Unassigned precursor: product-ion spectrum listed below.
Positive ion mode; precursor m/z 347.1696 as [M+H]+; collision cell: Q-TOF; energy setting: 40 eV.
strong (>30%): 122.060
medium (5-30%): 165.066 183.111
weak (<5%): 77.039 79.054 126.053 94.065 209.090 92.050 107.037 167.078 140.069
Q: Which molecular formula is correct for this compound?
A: C15H21F3N4O2
Q: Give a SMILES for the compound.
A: COc1cccc(CNC(=O)N2CCN(CC(F)(F)F)C(C)C2)n1
